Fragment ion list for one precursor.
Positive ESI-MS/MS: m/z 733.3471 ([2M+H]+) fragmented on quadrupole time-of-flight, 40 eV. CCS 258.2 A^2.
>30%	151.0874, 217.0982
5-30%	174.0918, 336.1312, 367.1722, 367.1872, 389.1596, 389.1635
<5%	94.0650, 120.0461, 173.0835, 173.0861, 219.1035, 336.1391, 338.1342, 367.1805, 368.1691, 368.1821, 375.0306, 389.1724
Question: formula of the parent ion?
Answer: C40H45N8O6+
Question: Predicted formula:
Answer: C20H22N4O3
Question: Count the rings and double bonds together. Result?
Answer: 12
Question: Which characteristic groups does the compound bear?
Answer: amide; methoxy; urea; benzene ring; indole
Question: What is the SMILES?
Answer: CNC(=O)c1ccc(NC(=O)NCCc2c[nH]c3ccc(OC)cc23)cc1
